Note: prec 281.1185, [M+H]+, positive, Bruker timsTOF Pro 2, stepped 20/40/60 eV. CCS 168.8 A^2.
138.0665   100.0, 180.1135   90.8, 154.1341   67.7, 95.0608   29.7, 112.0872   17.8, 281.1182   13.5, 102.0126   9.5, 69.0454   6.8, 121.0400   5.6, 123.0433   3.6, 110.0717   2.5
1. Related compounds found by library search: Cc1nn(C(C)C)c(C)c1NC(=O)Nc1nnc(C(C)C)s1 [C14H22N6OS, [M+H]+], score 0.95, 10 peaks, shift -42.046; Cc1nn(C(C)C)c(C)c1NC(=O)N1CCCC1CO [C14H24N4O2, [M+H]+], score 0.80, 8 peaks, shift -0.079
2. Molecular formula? C11H16N6OS
3. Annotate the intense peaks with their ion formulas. 180.1135 C9H14N3O+; 154.1341 C8H16N3+; 138.0665 C6H8N3O+; 121.0400 C6H5N2O+; 112.0872 C5H10N3+; 102.0126 C2H4N3S+; 95.0608 C5H7N2+
4. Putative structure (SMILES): Cc1nn(C(C)C)c(C)c1NC(=O)Nc1nncs1
